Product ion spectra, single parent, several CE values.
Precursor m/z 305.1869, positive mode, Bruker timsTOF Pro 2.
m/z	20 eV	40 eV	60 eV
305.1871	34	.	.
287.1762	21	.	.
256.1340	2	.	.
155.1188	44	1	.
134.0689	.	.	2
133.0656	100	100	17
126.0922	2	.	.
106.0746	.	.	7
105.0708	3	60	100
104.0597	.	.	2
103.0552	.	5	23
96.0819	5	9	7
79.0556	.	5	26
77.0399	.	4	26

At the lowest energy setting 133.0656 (C9H9O+) is the base peak; at the highest, 105.0708 (C8H9+) is.
{"adduct": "[M+H]+", "fragments": "287.1762 C17H23N2O2+, 155.1188 C8H15N2O+, 133.0656 C9H9O+, 105.0708 C8H9+, 103.0552 C8H7+, 79.0556 C6H7+, 77.0399 C6H5+", "formula": "C17H24N2O3", "smiles": "CNC(=O)CC1(O)CCCN(C(=O)c2cccc(C)c2C)C1", "name": "2-[1-(2,3-dimethylbenzoyl)-3-hydroxypiperidin-3-yl]-N-methylacetamide"}
